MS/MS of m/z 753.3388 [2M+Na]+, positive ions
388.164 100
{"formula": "C21H23N3O3", "fragments": "388.164 C21H23N3NaO3+", "instrument": "Bruker timsTOF Pro 2", "collision_energy": "20/40/60 eV combined", "ccs": "268.8"}
